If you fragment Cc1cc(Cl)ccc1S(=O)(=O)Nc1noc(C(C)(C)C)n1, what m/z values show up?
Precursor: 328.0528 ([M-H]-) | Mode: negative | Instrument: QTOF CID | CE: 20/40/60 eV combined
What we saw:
STRONG, >30%: 188.9785 [C7H6ClO2S-], 328.0536 [C13H15ClN3O3S-], 125.0165 [C7H6Cl-]. MEDIUM, 5-30%: 228.9843.
